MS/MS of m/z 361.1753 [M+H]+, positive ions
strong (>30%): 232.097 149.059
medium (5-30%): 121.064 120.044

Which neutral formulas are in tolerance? C19H24N2O5 (-1.4 ppm), C10H26FN6O5P (-1.7 ppm), C20H28N2S2 (-3.8 ppm); 32 CHNOPSFCl formulas within 5 ppm
Write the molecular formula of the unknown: C19H24N2O5
Canonical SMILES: O=C(O)C1CCN(C(=O)c2ccc(NC(=O)C3CCCOC3)cc2)CC1
Instrument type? Orbitrap ID-X
Collision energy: NCE 30%
